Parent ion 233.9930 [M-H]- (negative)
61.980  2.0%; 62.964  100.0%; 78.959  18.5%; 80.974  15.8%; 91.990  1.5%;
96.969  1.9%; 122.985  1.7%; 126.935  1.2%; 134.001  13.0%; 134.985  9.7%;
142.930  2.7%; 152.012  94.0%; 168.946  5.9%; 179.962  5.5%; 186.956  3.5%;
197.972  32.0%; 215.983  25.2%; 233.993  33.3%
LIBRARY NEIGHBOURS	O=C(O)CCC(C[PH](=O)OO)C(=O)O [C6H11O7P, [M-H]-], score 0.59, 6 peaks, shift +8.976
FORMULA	C3H11NO7P2
FRAGMENTS	215.983 C3H8NO6P2-; 197.972 C3H6NO5P2-; 152.012 C3H7NO4P-; 78.959 O3P-; 62.964 O2P-
DIAGNOSTIC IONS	78.959 = metaphosphate
CLASS	Organic acids and derivatives > Organic phosphonic acids and derivatives > Bisphosphonates
GROUPS	alcohol, primary amine
NAME	Pamidronic acid
SMILES	NCCC(O)(P(=O)(O)O)P(=O)(O)O
INSTRUMENT	Orbitrap ID-X
COLLISION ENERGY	stepped or merged NCE 20/30/60
